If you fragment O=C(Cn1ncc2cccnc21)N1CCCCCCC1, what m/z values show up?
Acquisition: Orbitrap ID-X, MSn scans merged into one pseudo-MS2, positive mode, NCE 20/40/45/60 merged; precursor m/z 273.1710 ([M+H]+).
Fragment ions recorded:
# +++ [above 30% of base peak]
132.055 [C7H6N3+] 273.171 [C15H21N4O+]
# ++ [5-30%]
51.023 [C4H3+] 76.018 78.034 [C5H4N+] 96.044 [C5H6NO+] 104.049 105.045 114.128 [C7H16N+] 126.128 [C8H16N+]
# + [below 5%]
55.054 [C4H7+] 58.065 [C3H8N+] 103.029 [C6H3N2+]
